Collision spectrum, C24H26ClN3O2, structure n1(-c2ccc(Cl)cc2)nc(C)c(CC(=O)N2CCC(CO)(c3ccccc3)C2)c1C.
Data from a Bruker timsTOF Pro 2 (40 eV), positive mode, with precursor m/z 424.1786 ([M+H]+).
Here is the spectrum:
> 91.055:2 C7H7+
> 143.086:3 C11H11+
> 160.113:9 C11H14N+
> 178.124:10 C11H16NO+
> 219.069:100 C12H12ClN2+
> 247.065:6 C13H12ClN2O+
> 276.091:4 C14H15ClN3O+
> 424.179:33 C24H27ClN3O2+
CCS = 210.2
